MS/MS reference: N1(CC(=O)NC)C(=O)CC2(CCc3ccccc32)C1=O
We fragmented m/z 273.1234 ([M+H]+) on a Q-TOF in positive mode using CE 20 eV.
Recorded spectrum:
mz|rel. int.|annotation
273.124|17|C15H17N2O3+
255.114|2|C15H15N2O2+
242.082|16|C14H12NO3+
214.087|50|C13H12NO2+
186.092|100|C12H12NO+
157.065|26|C11H9O+
143.085|6|C11H11+
129.070|5|C10H9+
CCS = 161.7
